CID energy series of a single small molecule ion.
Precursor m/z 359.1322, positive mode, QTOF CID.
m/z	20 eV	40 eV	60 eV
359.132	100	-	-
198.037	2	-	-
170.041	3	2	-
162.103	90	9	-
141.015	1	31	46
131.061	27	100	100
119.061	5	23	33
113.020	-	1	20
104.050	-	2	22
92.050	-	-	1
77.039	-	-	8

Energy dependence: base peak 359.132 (C18H17F2N4O2+) at low CE -> 131.061 (C8H7N2+) at high CE.
Precursor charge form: [M+H]+. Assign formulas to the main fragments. 141.015 C7H3F2O+; 131.061 C8H7N2+; 119.061 C7H7N2+; 113.020 C6H3F2+. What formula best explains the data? C18H16F2N4O2. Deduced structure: CN(Cc1nc2ccccc2[nH]1)C(=O)CNC(=O)c1cc(F)cc(F)c1.
